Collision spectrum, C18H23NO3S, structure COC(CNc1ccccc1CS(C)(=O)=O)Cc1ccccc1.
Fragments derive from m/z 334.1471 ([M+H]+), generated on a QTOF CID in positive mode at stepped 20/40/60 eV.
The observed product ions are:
91.0548 70 C7H7+
105.0704 20 C8H9+
115.0546 6 C9H7+
118.0657 92 C8H8N+
120.0815 18 C8H10N+
130.0657 15 C9H8N+
144.0811 6 C10H10N+
147.0810 4 C10H11O+
148.0766 18 C9H10NO+
163.1002 15 C10H13NO+
198.0594 11 C9H12NO2S+
222.1286 100 C16H16N+
254.1549 92 C17H20NO+
302.1221 28 C17H20NO2S+
334.1486 19 C18H24NO3S+
